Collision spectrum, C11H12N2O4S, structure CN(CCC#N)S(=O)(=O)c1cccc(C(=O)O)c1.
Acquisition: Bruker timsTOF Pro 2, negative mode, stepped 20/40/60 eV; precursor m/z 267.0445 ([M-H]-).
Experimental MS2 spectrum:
MZ	RA	assignment
63.9621	35	O2S-
64.9692	30	HO2S-
93.9961	199	CH4NO2S-
103.9807	49	C2H2NO2S-
139.9940	27	C6H4O2S-
147.0236	999	C4H7N2O2S-
170.0286	426	C7H8NO2S-
214.0179	421	C8H8NO4S-
223.0544	38	C10H11N2O2S-
Collision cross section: 165.6
